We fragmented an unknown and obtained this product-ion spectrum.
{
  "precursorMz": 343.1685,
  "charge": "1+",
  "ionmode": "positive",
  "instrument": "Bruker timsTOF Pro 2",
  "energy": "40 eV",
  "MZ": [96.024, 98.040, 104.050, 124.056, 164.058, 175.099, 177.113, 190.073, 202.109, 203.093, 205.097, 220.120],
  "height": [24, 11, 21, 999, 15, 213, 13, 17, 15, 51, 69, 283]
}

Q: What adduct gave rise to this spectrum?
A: [M+H]+
Q: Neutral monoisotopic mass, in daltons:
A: 342.1604
Q: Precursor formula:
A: C17H20FN6O+
Q: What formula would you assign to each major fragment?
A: 220.120 C10H14N5O+, 205.097 C9H11N5O+, 203.093 C10H11N4O+, 124.056 C7H7FN+
Q: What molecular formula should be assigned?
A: C17H19FN6O
Q: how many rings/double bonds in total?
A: 11
Q: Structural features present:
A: amide; pyridine; pyrimidine; aryl fluoride
Q: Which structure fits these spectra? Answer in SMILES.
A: c1(C(C)(C)C)cc(C(=O)NC(C)c2ncccc2F)nc2ncnn12
Q: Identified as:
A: 7-tert-butyl-N-[1-(3-fluoropyridin-2-yl)ethyl]-[1,2,4]triazolo[1,5-a]pyrimidine-5-carboxamide
